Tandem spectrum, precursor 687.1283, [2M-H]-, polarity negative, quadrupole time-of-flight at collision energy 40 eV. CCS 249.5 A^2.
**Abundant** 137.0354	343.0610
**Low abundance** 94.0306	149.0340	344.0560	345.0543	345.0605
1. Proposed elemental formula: C16H13ClN4O3
2. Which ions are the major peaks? 137.0354 C6H5N2O2-
3. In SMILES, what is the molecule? O=C(NCCc1nc(-c2cccc(Cl)c2)no1)c1ccc(O)nc1
